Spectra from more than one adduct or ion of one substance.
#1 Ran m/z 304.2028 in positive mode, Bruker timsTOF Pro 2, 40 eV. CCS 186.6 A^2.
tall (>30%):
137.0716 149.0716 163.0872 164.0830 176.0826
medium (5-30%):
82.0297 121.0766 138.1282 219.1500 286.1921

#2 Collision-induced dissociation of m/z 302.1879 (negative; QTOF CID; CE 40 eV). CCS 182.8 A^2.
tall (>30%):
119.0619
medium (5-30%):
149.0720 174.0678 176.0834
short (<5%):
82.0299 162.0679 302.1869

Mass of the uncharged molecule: 303.1955 from 304.2028 as [M+H]+; 303.1952 from 302.1879 as [M-H]-.
Question: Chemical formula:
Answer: C17H25N3O2
Question: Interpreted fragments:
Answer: from the [M-H]- precursor, 176.0834 C9H10N3O-, 174.0678 C9H8N3O-, 149.0720 C8H9N2O-, 119.0619 C7H7N2-
Question: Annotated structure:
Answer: CC1(C)CCC(O)(CNC(=O)c2cnc(C3CC3)nc2)CC1
